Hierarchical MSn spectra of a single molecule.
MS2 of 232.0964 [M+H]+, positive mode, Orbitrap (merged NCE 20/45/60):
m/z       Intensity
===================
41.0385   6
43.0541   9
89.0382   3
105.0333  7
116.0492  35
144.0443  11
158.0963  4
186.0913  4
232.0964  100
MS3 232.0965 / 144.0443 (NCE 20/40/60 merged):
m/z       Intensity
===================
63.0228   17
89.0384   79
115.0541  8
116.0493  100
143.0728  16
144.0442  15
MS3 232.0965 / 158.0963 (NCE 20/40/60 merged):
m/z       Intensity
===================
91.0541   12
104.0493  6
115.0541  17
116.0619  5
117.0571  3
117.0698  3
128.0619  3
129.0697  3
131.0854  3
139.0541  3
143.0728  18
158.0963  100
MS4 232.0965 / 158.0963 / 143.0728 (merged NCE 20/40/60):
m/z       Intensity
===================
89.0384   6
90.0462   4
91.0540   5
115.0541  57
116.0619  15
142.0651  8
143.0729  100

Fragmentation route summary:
C13H14NO3+, minus C4H8O2 gives C9H6NO+
C13H14NO3+, minus C2H2O3 gives C11H12N+, minus CH3 gives C10H9N+
{"formula": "C13H13NO3", "smiles": "CC(C)c1oc(-c2ccccc2)nc1C(=O)O"}
